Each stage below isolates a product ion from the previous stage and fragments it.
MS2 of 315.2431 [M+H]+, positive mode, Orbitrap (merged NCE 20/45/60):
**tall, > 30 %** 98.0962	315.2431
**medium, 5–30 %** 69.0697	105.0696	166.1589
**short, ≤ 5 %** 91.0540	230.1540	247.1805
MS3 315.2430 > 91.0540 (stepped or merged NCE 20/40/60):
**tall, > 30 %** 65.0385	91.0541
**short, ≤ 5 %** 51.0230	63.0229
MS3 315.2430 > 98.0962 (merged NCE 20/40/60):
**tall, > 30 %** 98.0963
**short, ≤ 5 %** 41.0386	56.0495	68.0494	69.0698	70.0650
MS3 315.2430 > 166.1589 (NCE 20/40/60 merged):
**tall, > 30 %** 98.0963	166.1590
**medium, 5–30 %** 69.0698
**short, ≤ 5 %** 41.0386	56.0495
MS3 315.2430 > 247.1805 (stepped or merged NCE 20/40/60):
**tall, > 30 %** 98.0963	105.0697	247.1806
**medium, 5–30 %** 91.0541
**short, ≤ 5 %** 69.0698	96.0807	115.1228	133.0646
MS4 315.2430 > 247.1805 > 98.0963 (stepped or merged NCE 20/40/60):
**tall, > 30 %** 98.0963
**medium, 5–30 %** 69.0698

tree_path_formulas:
C20H31N2O+ -(C13H24N2O)-> C7H7+
C20H31N2O+ -(C14H19NO)-> C6H12N+
C20H31N2O+ -(C9H11NO)-> C11H20N+
C20H31N2O+ -(C5H8)-> C15H23N2O+ -(C9H11NO)-> C6H12N+
FORMULA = C20H30N2O
SMILES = O=C(CCc1ccccc1)NCC1CCN(C2CCCC2)CC1
